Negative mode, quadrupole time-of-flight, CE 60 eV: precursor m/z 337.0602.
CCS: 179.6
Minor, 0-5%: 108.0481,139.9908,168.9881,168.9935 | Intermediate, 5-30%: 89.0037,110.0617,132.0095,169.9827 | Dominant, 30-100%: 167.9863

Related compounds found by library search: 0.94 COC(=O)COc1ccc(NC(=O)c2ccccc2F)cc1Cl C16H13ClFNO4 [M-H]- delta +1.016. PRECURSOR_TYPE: [M-H]-. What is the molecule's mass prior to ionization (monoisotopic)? 338.0669. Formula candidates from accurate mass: C10H12F2N4O7 (+0.2 ppm), C15H15ClN2O5 (+1.6 ppm), C9H16ClN6O4P (+4.6 ppm), C8H17F2N2O8P (-4.7 ppm), C10H17F3O7S (+8.2 ppm); 109 CHNOPSFCl formulas within 10 ppm. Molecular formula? C15H15ClN2O5. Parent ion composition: C15H14ClN2O5-. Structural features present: carboxylic acid; amide; nitrile; benzene ring; aryl chloride. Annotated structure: N(C(=O)C1(C#N)CCOCC1)c1ccc(OCC(=O)O)c(Cl)c1. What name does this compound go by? 2-[2-chloro-4-(4-cyanooxane-4-amido)phenoxy]acetic acid.
